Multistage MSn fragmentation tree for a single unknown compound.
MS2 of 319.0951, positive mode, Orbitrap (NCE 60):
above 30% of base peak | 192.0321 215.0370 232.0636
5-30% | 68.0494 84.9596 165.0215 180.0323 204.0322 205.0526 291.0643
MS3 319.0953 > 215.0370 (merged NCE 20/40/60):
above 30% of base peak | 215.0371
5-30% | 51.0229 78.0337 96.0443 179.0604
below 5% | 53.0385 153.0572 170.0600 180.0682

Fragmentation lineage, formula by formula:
C15H16ClN4O2+ -(C3H8N2O2)-> C12H8ClN2+
adduct	[M+H]+
formula	C15H15ClN4O2
name	3-[1-(6-Chloroquinazolin-4-yl)pyrrolidin-3-yl]-1,3-oxazolidin-2-one
smiles	O=C1OCCN1C1CCN(c2ncnc3ccc(Cl)cc23)C1
